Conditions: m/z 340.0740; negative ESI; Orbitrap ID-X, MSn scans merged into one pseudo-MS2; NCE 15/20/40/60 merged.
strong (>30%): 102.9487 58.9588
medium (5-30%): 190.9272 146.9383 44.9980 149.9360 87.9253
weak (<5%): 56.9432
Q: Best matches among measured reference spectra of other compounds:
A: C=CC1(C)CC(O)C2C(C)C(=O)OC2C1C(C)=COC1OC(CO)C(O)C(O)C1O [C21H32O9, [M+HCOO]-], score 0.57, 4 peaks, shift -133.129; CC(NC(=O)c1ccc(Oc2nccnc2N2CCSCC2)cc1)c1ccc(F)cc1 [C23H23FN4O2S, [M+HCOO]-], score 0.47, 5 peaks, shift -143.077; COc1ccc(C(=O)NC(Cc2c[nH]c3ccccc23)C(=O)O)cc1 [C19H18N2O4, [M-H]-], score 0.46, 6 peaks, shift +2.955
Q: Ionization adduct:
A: [M+Cl]-
Q: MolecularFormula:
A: C14H16ClN5O
